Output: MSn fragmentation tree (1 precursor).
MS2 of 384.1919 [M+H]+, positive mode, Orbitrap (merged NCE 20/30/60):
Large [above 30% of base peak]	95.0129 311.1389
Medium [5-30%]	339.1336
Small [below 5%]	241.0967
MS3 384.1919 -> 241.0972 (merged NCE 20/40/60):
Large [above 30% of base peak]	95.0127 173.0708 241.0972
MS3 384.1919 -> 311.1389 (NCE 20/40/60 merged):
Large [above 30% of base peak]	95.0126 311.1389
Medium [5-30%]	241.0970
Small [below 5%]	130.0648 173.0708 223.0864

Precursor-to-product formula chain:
C21H26N3O4+ -(C7H13NO2)-> C14H13N2O2+
C21H26N3O4+ -(C3H7NO)-> C18H19N2O3+
Chemical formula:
C21H25N3O4
Which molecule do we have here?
7-BUTANAMIDO-2-(FURAN-2-CARBONYL)-N,N-DIMETHYL-1,2,3,4-TETRAHYDROISOQUINOLINE-3-CARBOXAMIDE
Annotation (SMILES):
O=C(CCC)Nc1ccc2c(c1)CN(C(=O)c1ccco1)C(C(=O)N(C)C)C2
